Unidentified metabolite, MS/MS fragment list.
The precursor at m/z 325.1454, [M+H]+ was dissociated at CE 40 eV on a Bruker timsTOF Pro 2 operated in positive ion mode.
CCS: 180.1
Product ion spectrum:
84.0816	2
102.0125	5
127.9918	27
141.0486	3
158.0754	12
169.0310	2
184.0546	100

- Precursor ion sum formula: C13H21N6O2S+
- Provide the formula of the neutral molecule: C13H20N6O2S
- Structure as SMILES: Cc1noc(C(C)(C)NC(=O)Nc2nnc(C(C)(C)C)s2)n1
